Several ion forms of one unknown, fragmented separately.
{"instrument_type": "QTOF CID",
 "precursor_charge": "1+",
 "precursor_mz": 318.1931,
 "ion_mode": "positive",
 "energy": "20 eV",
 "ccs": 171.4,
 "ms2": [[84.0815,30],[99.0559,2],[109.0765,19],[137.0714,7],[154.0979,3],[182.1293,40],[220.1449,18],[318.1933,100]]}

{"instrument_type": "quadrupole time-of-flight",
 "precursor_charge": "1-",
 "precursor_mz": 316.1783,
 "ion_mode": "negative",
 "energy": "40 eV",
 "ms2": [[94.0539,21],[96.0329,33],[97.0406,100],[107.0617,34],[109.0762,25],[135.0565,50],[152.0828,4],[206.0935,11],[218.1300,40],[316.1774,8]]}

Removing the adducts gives 317.1858 from 318.1931 as [M+H]+; 317.1856 from 316.1783 as [M-H]-.
- Chemical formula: C16H23N5O2
- What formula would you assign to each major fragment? from the [M+H]+ precursor, 220.1449 C12H18N3O+; 182.1293 C9H16N3O+; 137.0714 C7H9N2O+; 109.0765 C6H9N2+; 84.0815 C5H10N+
- SMILES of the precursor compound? Cc1n[nH]c(C)c1CC(=O)NC1CCCC1Oc1cnn(C)c1
